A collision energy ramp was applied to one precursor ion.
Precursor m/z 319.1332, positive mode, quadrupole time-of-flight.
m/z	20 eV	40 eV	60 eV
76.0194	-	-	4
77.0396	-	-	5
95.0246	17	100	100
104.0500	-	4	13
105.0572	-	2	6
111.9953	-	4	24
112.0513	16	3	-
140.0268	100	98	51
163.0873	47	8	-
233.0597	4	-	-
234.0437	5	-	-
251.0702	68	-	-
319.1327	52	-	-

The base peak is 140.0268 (C7H7ClN+) when the collision energy is low and 95.0246 (C4H3N2O+) when it is high.
ADDUCT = [M+H]+
FRAGMENTS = 251.0702 C11H12ClN4O+; 163.0873 C9H11N2O+; 140.0268 C7H7ClN+; 112.0513 C4H6N3O+; 111.9953 C5H3ClN+; 104.0500 C7H6N+; 95.0246 C4H3N2O+
FORMULA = C16H19ClN4O
SMILES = CC(NC(=O)c1ccnn1C1CCCC1)c1ccc(Cl)cn1
